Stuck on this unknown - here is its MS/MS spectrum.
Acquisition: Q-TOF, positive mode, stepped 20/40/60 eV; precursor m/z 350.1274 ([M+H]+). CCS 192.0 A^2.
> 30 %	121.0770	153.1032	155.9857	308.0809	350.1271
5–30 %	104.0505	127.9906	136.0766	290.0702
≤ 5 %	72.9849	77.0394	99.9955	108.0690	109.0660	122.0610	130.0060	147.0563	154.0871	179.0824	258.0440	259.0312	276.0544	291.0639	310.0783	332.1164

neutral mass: 349.1193
fragments: 308.0809 C14H15ClN3O3+; 290.0702 C14H13ClN3O2+; 155.9857 C6H3ClNO2+; 153.1032 C8H13N2O+; 136.0766 C8H10NO+; 127.9906 C5H3ClNO+; 108.0690 C6H8N2+; 104.0505 C7H6N+
neutral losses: C3H6 (propene) to 308.0809
formula: C17H20ClN3O3
rdbe: 9
smiles: COCCc1ccnc(NC(=O)c2cnc(OC(C)C)c(Cl)c2)c1
